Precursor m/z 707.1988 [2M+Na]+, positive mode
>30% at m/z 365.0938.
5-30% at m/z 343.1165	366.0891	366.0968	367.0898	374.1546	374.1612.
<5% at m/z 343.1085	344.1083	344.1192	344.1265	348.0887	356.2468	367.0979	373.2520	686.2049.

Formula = C18H18N2O3S
Precursor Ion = C36H36N4NaO6S2+
Rdbe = 11
Instrument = Bruker timsTOF Pro 2
Collision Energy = 20 eV
Ccs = 254.2
